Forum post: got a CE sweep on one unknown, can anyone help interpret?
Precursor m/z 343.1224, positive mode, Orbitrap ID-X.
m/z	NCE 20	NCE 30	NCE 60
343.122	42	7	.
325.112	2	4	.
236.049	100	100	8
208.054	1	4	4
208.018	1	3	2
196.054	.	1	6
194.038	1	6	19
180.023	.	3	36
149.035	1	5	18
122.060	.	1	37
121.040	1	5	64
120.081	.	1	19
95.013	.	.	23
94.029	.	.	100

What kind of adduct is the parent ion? [M+H]+
Product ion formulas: 236.049 C10H10N3O2S+; 194.038 C8H8N3OS+; 180.023 C7H6N3OS+; 122.060 C7H8NO+; 120.081 C8H10N+
Formula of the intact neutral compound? C17H18N4O2S
Inferred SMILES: CCn1c(SCC(=O)Nc2ccccc2C)nnc1-c1ccco1
Name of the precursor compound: 2-{[4-ethyl-5-(2-furyl)-4H-1,2,4-triazol-3-yl]sulfanyl}-N-(2-methylphenyl)acetamide
